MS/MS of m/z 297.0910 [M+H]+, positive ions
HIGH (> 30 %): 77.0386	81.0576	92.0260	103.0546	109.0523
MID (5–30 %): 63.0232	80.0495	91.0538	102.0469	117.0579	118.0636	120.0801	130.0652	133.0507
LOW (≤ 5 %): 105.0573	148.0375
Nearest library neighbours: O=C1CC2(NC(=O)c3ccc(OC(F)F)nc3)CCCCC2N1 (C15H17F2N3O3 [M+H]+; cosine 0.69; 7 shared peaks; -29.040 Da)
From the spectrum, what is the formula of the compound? C13H16N2O4S
Structural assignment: O=S(=O)(CC)NCC(=O)Nc1cccc(OCC#C)c1
Proposed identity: 2-ethanesulfonamido-N-[3-(prop-2-yn-1-yloxy)phenyl]acetamide
Instrument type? Bruker timsTOF Pro 2
CE: 60 eV
CCS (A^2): 168.8
